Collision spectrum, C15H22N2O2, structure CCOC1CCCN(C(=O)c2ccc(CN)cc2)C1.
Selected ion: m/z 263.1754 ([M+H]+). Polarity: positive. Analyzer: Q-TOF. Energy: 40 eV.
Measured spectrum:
(77.039 6%) C6H5+, (79.055 9%) C6H7+, (89.039 38%) C7H5+, (91.055 4%) C7H7+, (105.034 35%) C7H5O+, (106.066 24%) C7H8N+, (116.050 14%) C8H6N+, (134.061 100%) C8H8NO+
Collision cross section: 161.9
